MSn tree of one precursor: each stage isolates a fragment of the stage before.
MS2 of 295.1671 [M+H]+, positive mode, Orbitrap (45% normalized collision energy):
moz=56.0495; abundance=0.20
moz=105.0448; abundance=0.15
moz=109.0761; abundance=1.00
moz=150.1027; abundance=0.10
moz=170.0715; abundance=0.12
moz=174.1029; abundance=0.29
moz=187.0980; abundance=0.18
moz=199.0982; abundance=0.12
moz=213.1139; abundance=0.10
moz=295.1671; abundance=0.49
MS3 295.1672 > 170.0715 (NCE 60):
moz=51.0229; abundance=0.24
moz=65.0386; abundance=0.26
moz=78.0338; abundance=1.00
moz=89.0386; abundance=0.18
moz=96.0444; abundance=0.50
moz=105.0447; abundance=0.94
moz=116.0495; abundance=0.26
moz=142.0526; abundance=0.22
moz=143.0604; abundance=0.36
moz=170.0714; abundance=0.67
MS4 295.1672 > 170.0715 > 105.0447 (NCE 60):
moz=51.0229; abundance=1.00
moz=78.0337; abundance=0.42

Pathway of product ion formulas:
C16H19N6+ -(C6H11N3)-> C10H8N3+ -(C4H3N)-> C6H5N2+
Formula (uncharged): C16H18N6. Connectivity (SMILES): Cc1cc(Nc2c(C)nn(C)c2C)nc(-c2cccnc2)n1.
